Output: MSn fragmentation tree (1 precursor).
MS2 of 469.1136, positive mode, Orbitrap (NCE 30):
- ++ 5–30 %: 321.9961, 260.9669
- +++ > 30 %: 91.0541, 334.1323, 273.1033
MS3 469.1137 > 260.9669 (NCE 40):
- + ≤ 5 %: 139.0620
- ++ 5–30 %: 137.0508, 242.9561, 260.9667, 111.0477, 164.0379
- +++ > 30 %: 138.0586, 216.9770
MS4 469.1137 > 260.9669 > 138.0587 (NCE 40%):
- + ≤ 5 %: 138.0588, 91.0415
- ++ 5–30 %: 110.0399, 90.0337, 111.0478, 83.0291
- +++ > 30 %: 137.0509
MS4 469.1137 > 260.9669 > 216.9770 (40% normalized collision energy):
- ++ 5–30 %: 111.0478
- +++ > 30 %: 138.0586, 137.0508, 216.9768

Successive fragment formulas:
C21H27BrFN2O4+ -(C13H20O2)-> C8H7BrFN2O2+ -(CO2)-> C7H7BrFN2+
ADDUCT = [M+H]+
FORMULA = C21H26BrFN2O4
SMILES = CC(C)(C)OC(=O)Nc1cc(Br)c(NCC(O)COCc2ccccc2)cc1F
